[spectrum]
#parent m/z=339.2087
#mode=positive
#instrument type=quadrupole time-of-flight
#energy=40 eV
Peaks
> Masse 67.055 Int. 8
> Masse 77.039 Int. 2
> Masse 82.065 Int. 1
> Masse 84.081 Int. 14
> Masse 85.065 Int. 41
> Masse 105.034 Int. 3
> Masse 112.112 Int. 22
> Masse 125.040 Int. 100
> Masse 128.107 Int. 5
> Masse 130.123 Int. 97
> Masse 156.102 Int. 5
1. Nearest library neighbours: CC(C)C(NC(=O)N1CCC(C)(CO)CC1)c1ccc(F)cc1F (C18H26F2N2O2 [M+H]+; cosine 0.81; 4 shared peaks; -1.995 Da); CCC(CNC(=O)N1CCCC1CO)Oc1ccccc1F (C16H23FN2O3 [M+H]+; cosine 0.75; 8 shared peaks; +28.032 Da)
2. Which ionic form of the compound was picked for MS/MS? [M+H]+
3. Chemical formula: C18H27FN2O3
4. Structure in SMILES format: CCN(CC1CCCO1)C(=O)NCc1ccc(OC(C)C)c(F)c1
5. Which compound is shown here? 3-ethyl-1-{[3-fluoro-4-(propan-2-yloxy)phenyl]methyl}-3-[(oxolan-2-yl)methyl]urea
